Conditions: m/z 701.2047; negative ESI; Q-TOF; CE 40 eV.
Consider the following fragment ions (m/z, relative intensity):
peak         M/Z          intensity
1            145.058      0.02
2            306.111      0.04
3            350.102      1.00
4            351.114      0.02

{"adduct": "[2M-H]-", "neutral_mass": "351.1064", "formula": "C13H19F2N3O4S", "name": "2-(1-{[4-(difluoromethyl)-1,3-dimethyl-1H-pyrazol-5-yl]sulfonyl}piperidin-3-yl)acetic acid", "smiles": "Cc1nn(C)c(S(=O)(=O)N2CCCC(CC(=O)O)C2)c1C(F)F"}
